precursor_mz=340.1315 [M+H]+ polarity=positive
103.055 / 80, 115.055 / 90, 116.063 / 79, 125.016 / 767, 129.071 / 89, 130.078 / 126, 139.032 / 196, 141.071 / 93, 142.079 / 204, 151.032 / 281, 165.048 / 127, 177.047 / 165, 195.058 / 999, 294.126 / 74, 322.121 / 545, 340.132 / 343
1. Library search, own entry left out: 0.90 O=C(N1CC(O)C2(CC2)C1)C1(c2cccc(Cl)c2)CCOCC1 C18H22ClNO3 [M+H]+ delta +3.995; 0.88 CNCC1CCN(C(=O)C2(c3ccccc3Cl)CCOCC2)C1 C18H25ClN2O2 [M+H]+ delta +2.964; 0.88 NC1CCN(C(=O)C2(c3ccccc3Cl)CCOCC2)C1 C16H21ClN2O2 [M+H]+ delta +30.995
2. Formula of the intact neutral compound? C17H22ClNO4
3. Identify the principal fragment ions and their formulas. 322.121 C17H21ClNO3+, 195.058 C11H12ClO+, 151.032 C9H8Cl+, 142.079 C11H10+, 125.016 C7H6Cl+
4. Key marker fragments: 125.016 = chlorobenzyl
5. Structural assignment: CC(C)(CNC(=O)C1(c2ccccc2Cl)CCOCC1)C(=O)O
6. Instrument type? Bruker timsTOF Pro 2
7. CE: stepped 20/40/60 eV
8. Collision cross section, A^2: 170.0
